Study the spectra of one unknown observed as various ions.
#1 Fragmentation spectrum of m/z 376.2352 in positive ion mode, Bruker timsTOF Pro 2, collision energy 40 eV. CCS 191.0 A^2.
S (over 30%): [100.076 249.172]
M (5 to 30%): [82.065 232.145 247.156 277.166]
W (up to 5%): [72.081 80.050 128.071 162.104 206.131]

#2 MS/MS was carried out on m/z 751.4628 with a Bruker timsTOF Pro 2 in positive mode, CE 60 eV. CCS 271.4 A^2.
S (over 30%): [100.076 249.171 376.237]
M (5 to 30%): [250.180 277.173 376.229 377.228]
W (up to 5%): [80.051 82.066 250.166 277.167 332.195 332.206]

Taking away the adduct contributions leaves 375.2279 from 376.2352 as [M+H]+; 375.2278 from 751.4628 as [2M+H]+.
Question: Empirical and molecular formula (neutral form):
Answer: C19H29N5O3
Question: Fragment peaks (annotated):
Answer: from the [2M+H]+ precursor, 277.167 C14H21N4O2+; 249.171 C13H21N4O+; 100.076 C5H10NO+; 82.066 C5H8N+; 80.051 C5H6N+
Question: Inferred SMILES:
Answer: CC1OCCNC1C(=O)N1CCC(c2nccc(N3CCOCC3)n2)CC1
Question: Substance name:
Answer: (2R,3S)-2-methyl-3-{4-[4-(morpholin-4-yl)pyrimidin-2-yl]piperidine-1-carbonyl}morpholine
